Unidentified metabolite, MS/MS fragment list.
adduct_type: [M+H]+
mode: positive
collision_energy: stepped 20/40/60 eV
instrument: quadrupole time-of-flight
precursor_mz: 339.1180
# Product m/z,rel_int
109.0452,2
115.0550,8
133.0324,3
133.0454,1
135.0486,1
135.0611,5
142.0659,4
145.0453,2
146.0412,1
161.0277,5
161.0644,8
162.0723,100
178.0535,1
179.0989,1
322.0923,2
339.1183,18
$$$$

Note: [M+H]+ assumed; M = 339.1180 - 1.0073 = 338.1107 Da.
With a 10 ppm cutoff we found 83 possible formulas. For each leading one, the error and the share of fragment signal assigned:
C16H17ClF2N4 -0.8 ppm, 100%
C16H19FN2O3S +2.0 ppm, 100%
C17H12F2N6 +4.7 ppm, 100%
In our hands C16H19FN2O3S and C17H12F2N6 covered the product ions equally; we went with C16H19FN2O3S (+2.0 ppm, RDBE 8).
Formulas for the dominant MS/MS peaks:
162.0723 C10H9FN+, loss of C6H11NO3S
161.0277 C6H9O3S+, loss of C10H11FN2
133.0324 C5H9O2S+, loss of C11H11FN2O
Putative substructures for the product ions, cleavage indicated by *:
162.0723 *CCc1c[nH]c2cc(F)ccc12
161.0277 *C(=O)CC1CCS(=O)(=O)C1
133.0324 *CC1CCS(=O)(=O)C1
Compound: 2-(1,1-dioxo-1lambda6-thiolan-3-yl)-N-[2-(6-fluoro-1H-indol-3-yl)ethyl]acetamide. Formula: C16H19FN2O3S. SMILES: O=C(CC1CCS(=O)(=O)C1)NCCc1c[nH]c2cc(F)ccc12.
